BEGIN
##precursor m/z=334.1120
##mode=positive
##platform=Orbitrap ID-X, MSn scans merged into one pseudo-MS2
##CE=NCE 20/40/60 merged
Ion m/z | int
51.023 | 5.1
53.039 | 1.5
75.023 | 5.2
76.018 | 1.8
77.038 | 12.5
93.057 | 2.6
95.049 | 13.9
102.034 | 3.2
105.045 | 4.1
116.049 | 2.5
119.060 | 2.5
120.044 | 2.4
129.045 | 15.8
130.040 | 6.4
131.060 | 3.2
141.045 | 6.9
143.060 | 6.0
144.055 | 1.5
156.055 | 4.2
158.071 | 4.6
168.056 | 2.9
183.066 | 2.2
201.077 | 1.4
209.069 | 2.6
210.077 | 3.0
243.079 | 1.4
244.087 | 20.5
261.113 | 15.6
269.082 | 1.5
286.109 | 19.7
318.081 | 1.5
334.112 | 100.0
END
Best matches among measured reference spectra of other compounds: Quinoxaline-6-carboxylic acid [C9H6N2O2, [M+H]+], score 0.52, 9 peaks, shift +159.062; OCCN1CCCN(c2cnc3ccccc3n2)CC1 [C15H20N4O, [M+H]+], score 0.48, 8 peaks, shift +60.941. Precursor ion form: [M+H]+. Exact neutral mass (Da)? 333.1048. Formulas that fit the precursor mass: C18H15N5S (-0.3 ppm), C14H20FNO5S (+0.3 ppm), C10H25ClN3O3PS (+1.3 ppm), C8H21FN5O4PS (+3.4 ppm); 32 CHNOPSFCl formulas within 5 ppm. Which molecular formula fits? C18H15N5S. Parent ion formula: C18H16N5S+. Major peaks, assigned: 286.109 C17H12N5+, 77.038 C6H5+, 75.023 C6H3+. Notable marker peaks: 77.038 = phenyl. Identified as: 6-(methylsulfanyl)-N,1-diphenyl-1H-pyrazolo[3,4-d]pyrimidin-4-amine. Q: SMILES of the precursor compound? CSc1nc(Nc2ccccc2)c2cnn(-c3ccccc3)c2n1.
